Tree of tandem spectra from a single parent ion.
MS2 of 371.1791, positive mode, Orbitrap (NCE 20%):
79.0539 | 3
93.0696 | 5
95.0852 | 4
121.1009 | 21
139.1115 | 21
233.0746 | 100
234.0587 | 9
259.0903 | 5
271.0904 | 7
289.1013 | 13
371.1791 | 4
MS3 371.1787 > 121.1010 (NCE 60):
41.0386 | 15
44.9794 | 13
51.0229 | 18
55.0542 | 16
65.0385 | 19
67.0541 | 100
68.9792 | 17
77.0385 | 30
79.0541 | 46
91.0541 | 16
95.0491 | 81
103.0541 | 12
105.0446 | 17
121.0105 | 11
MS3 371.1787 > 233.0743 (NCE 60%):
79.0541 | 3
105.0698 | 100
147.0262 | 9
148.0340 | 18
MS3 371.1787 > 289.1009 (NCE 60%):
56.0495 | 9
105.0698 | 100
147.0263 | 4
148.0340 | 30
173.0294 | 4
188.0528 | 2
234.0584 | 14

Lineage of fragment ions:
C21H27N2O2S+ -(C12H14N2O2S)-> C9H13+
C21H27N2O2S+ -(C9H14O)-> C12H13N2OS+
C21H27N2O2S+ -(C6H10)-> C15H17N2O2S+
Selected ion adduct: [M+H]+
From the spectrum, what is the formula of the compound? C21H26N2O2S
Resolved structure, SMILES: Cc1ccc(Cc2nc(C(=O)NC3CCOC4(CCCC4)C3)cs2)cc1
